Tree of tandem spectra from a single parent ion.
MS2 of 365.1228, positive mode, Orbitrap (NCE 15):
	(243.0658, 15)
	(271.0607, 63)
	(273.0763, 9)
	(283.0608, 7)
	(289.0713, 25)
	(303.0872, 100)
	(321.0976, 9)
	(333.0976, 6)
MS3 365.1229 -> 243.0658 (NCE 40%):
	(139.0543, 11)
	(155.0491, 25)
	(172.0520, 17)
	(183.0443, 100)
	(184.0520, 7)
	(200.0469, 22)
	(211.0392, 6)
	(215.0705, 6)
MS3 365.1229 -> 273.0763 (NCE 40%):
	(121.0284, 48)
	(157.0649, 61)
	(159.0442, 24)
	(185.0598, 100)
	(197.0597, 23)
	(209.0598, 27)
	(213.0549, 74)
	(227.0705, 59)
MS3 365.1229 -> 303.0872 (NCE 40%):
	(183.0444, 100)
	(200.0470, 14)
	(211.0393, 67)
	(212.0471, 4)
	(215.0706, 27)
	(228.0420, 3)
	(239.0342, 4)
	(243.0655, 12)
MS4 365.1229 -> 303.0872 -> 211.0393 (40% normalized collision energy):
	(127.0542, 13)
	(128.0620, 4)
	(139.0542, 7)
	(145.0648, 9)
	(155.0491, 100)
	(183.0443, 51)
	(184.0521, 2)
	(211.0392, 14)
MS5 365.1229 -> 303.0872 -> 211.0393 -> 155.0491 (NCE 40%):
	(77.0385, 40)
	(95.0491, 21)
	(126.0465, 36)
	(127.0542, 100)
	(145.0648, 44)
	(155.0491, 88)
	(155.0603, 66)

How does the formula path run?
C18H21O8+ -(C4H10O4)-> C14H11O4+
C18H21O8+ -(C3H8O3)-> C15H13O5+
C18H21O8+ -(C2H6O2)-> C16H15O6+ -(C3H8O3)-> C13H7O3+ -(C2O2)-> C11H7O+
Adduct: [M+H]+
Formula: C18H20O8
Class: Indanones
Smiles: COC(=O)CC1CC2(C(=O)c3c(O)cccc3C2(O)C(=O)OC)C(C)O1
